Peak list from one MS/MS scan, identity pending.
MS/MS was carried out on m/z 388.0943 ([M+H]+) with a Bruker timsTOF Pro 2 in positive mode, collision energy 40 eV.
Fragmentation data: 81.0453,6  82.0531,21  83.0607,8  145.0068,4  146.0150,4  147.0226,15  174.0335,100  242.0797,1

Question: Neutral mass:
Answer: 387.0864
Question: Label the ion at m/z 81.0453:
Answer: C4H5N2+
Question: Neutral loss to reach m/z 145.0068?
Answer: C12H12F3NO
Question: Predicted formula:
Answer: C16H16F3N3O3S
Question: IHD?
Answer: 9
Question: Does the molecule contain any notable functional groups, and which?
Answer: sulfonamide; benzene ring; pyrazole; trifluoromethyl
Question: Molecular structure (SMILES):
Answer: FC(F)(F)Oc1cccc(C2=CCN(S(=O)(=O)c3ccnn3C)CC2)c1
